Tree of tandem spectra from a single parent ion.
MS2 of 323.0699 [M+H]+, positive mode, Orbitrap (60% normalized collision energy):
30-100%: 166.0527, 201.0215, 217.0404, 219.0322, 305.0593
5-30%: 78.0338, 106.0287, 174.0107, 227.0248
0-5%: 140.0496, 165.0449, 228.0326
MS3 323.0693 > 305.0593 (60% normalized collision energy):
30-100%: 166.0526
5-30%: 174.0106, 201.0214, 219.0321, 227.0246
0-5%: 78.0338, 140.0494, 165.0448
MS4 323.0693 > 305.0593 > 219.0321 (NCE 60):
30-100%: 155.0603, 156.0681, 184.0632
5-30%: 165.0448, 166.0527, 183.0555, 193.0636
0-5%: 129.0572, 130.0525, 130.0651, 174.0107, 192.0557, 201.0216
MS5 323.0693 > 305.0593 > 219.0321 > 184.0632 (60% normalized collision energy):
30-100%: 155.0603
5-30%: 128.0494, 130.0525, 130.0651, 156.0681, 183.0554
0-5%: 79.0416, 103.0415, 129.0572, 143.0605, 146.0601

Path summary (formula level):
C17H12ClN4O+ -(H2O)-> C17H10ClN4+
{"formula": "C17H11ClN4O", "smiles": "c1cncc(C(=O)Nc2cc(Cl)cc3c2[nH]c2cnccc23)c1"}
